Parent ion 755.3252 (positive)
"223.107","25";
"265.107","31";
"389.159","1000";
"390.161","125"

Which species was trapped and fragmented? [2M+Na]+. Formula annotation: C20H22N4O3. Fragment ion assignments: 389.159 C20H22N4NaO3+. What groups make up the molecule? amide, methoxy, benzene ring. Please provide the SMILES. COc1cccc(OCC(=O)Nc2ccccc2-c2nc(C(C)C)n[nH]2)c1. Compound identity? 2-(3-methoxyphenoxy)-N-{2-[3-(propan-2-yl)-1H-1,2,4-triazol-5-yl]phenyl}acetamide. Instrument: Bruker timsTOF Pro 2. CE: 60 eV. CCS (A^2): 272.3.
